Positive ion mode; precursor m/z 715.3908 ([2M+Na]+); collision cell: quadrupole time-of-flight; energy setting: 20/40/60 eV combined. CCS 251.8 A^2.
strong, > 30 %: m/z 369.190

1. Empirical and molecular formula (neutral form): C18H26N4O3
2. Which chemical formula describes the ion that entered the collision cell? C36H52N8NaO6+
3. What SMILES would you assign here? CCn1c(C2CC(OC)CN2CCc2ccc(OC)cc2)n[nH]c1=O
